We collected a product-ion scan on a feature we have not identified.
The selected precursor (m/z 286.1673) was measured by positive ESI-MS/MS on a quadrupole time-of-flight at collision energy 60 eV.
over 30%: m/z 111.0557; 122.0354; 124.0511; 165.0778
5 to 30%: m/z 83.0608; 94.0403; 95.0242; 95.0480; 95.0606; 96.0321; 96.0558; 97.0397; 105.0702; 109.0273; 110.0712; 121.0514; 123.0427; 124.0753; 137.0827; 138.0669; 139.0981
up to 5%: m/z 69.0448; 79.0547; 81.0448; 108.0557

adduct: [M+H]+
formula: C15H19N5O
smiles: CC(NC(=O)Nc1cncnc1N(C)C)c1ccccc1
